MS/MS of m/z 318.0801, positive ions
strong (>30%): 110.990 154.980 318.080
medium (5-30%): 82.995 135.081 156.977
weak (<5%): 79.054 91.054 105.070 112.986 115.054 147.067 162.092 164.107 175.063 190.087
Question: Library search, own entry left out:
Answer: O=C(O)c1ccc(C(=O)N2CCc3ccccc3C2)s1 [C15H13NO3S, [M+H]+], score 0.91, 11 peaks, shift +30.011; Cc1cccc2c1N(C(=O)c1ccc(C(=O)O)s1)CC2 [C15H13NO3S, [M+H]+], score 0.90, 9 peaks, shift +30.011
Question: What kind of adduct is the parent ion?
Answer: [M+H]+
Question: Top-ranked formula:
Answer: C16H15NO4S
Question: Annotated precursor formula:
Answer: C16H16NO4S+
Question: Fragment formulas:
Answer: 154.980 C6H3O3S+, 135.081 C9H11O+, 110.990 C5H3OS+
Question: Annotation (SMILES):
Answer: COc1cccc2c1CCN(C(=O)c1ccc(C(=O)O)s1)C2
Question: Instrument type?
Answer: Bruker timsTOF Pro 2
Question: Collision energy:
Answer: 20/40/60 eV combined
Question: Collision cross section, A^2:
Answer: 174.0
